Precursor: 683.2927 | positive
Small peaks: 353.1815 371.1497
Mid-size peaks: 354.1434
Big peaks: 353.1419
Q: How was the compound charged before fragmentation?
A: [2M+Na]+
Q: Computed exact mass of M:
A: 330.1514
Q: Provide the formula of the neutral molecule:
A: C17H22N4OS
Q: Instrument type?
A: Bruker timsTOF Pro 2
Q: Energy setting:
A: 60 eV
Q: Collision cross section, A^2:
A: 276.6
